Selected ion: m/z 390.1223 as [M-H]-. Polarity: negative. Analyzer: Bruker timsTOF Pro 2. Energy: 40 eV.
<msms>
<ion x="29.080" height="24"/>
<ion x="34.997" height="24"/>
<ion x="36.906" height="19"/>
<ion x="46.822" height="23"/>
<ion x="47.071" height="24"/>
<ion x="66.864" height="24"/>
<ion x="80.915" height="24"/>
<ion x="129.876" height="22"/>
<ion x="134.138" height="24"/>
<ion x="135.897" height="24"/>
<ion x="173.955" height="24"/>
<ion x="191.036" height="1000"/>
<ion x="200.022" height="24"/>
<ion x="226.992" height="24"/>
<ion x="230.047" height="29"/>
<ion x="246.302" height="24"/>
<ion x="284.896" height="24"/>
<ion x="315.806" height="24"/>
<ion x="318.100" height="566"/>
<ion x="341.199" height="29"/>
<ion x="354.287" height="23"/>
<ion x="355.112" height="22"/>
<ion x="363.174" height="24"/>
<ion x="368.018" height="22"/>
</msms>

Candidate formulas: C19H22ClN3O4 (-0.8 ppm), C13H14F5N9 (+0.9 ppm), C17H19ClFN7O (-7.1 ppm); 126 CHNOPSFCl formulas within 10 ppm. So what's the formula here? C19H22ClN3O4. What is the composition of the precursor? C19H21ClN3O4-. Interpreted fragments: 318.100 C16H17ClN3O2-. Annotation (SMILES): Cc1c(C(=O)N(CCC(=O)O)C2CCOCC2)cnn1-c1ccccc1Cl.
